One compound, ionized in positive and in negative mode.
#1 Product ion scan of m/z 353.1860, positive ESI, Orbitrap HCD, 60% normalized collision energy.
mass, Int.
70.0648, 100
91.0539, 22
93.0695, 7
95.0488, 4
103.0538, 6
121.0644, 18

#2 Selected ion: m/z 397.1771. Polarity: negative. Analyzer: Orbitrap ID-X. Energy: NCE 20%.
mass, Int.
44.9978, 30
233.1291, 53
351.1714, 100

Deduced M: 352.1787 from 353.1860 as [M+H]+, 352.1789 from 397.1771 as [M+HCOO]-.
Question: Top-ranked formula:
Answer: C21H24N2O3
Question: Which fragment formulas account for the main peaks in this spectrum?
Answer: from the [M+HCOO]- precursor, 351.1714 C21H23N2O3-, 233.1291 C13H17N2O2-
Question: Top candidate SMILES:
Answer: CC(NC(=O)C1CCCN1C(=O)Cc1ccccc1)c1cccc(O)c1
